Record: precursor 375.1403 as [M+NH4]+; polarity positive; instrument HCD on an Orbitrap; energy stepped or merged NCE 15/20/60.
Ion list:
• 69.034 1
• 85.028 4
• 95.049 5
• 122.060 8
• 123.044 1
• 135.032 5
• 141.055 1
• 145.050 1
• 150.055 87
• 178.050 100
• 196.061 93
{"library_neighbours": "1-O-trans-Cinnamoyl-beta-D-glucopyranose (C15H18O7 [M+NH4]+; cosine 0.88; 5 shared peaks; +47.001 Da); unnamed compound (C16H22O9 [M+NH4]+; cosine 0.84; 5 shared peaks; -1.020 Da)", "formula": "C15H19NO9", "fragments": "196.061 C9H10NO4+; 178.050 C9H8NO3+; 150.055 C8H8NO2+", "smiles": "COc1ccc2c(c1)OC(OC1OC(CO)C(O)C(O)C1O)C(=O)N2", "name": "(2S,3R,4S,5S,6R)-2-[[(2R)-3-hydroxy-7-methoxy-2H-1,4-benzoxazin-2-yl]oxy]-6-(hydroxymethyl)oxane-3,4,5-triol", "reported_from": "Zea mays"}
